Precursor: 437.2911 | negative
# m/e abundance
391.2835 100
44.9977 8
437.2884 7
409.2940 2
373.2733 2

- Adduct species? [M+HCOO]-
- Give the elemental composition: C24H40O4
- What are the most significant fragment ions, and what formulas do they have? 391.2835 C24H39O4-, 44.9977 CHO2-
- Mass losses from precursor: CH2O2 (formic acid from the adduct) to 391.2835
- npclassifier: Terpenoids / Steroids / Cholane steroids
- 2D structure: CC(CCC(=O)O)C1CCC2C3C(O)CC4CC(O)CCC4(C)C3CCC12C
- Which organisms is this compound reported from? Homo sapiens
- Which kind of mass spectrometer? Orbitrap ID-X
- Collision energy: merged NCE 15/20/60
